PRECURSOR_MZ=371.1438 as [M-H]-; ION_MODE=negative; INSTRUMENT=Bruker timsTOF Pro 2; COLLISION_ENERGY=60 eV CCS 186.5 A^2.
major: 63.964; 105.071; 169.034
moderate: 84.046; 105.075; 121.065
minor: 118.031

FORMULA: C20H24N2O3S
SMILES: Cc1ccc(C)c(S(=O)(=O)NC(CN2CCCC2=O)c2ccccc2)c1
